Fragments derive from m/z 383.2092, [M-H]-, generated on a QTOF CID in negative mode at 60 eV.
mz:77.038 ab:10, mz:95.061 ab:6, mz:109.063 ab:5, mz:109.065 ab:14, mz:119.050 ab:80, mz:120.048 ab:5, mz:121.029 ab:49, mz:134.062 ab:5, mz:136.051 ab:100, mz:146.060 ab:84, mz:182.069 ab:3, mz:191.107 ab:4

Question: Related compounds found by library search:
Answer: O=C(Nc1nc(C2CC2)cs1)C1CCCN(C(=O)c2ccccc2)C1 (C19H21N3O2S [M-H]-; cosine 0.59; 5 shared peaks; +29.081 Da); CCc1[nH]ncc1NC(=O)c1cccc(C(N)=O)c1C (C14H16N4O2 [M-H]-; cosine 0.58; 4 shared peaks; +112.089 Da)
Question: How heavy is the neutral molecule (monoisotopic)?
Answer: 384.2161
Question: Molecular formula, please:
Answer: C21H28N4O3
Question: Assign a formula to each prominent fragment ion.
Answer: 146.060 C9H8NO-; 136.051 C6H6N3O-; 121.029 C7H5O2-; 119.050 C8H7O-; 77.038 C6H5-
Question: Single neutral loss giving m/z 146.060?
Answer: C12H19N3O2
Question: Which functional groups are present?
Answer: amide; methoxy; benzene ring; piperidine; pyrazole
Question: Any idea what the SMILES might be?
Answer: COCCn1nc(C)c(NC(=O)C2CCCN(C(=O)c3ccccc3)C2)c1C
